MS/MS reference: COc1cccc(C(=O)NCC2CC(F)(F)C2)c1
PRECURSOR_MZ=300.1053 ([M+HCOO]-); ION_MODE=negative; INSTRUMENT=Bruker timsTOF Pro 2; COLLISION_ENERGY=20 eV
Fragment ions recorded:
#m/z (Th), rel_int %
186.0928, 8
198.0535, 2
199.0639, 17
214.0859, 62
234.0931, 100
254.0998, 40
